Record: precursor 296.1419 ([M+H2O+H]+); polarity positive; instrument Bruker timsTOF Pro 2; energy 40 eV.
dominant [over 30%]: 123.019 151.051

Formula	C14H16FN3O2
Fragments	151.051 C7H7N2O2+, 123.019 C5H3N2O2+
Groups	urea; benzene ring; aryl fluoride
Smiles	Cc1cc(CNC(=O)NCCc2cccc(F)c2)no1
